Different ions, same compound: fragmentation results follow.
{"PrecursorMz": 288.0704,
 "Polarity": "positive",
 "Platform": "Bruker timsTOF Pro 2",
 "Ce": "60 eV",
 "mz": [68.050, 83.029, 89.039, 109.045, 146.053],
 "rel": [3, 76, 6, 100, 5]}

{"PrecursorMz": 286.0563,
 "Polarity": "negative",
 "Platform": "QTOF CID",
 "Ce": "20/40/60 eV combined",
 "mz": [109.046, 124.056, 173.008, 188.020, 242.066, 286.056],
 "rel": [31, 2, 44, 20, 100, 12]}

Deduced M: 287.0631 from 288.0704 as [M+H]+, 287.0636 from 286.0563 as [M-H]-.
1. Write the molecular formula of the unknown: C12H14FNO4S
2. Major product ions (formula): from the [M+H]+ precursor, 109.045 C7H6F+, 89.039 C7H5+
3. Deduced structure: Cc1cc(F)ccc1S(=O)(=O)N1CCC(C(=O)O)C1
